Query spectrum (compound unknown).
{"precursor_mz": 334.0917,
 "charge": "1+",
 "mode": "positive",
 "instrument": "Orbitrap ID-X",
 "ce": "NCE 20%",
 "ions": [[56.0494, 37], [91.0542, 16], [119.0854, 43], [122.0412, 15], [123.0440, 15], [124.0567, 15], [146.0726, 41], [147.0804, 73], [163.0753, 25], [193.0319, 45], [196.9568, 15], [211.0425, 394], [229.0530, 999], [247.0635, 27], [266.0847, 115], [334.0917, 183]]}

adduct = [M+H]+
neutral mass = 333.0846
formula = C14H17F2NO4S
groups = sulfonamide, benzene ring
smiles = CC1(C)Cc2cccc(S(=O)(=O)N3CC(OC(F)F)C3)c2O1
